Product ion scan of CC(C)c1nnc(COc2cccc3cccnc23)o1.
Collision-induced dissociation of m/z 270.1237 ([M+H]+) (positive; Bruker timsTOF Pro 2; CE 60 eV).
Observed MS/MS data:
{"peaks": [[77.0390, 6], [89.0391, 13], [90.0467, 20], [101.0390, 8], [117.0576, 100], [128.0498, 16], [145.0525, 18], [158.0605, 7]]}
Ion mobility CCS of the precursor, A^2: 161.6
